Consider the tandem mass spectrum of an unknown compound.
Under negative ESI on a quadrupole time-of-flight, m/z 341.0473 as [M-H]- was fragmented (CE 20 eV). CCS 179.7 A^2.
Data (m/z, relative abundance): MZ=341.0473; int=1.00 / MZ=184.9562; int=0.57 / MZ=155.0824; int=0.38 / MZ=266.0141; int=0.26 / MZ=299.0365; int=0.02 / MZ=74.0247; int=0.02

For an [M-H]- ion, the uncharged species has mass 341.0473 + 1.0073 = 342.0546 Da.
127 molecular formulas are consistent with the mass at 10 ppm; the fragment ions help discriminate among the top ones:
C8H16Cl2N8OS +0.3 ppm, 100%
C9H13F3N6OS2 +0.4 ppm, 100%
C10H13ClF2N4O5 +0.9 ppm, 100%
C9H13F2N4O6P +1.5 ppm, 100%
C15H16Cl2N2O3 +2.3 ppm, 100%
Candidate C15H16Cl2N2O3 preferred (+2.3 ppm, RDBE 8); candidates such as C8H16Cl2N8OS achieve the same coverage only with more heteroatom kinds.
My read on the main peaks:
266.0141 C13H10Cl2NO-, loss of C2H5NO2
184.9562 C8H3Cl2O-, loss of C7H12N2O2
155.0824 C7H11N2O2-, loss of C8H4Cl2O
Annotated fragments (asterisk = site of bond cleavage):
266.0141 *C1CCN(C(=O)Cc2ccc(Cl)c(Cl)c2)CC1*
184.9562 *C(=O)Cc1ccc(Cl)c(Cl)c1
155.0824 *N1CCC2OCC(=O)NC2C1
Hit: 6-[2-(3,4-dichlorophenyl)acetyl]-octahydro-2H-pyrido[4,3-b][1,4]oxazin-3-one, C15H16Cl2N2O3, O=C1COC2CCN(C(=O)Cc3ccc(Cl)c(Cl)c3)CC2N1
